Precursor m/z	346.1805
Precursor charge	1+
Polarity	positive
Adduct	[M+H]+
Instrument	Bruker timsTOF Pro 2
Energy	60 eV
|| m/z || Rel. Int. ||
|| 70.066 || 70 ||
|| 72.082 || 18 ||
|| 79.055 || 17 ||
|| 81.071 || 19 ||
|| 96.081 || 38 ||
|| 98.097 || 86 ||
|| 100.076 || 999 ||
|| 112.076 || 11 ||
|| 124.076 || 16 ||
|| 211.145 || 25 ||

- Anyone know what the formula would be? C15H27N3O4S
- SMILES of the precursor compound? O=C(NC1CCS(=O)(=O)C1)N1CCCC(CN2CCOCC2)C1
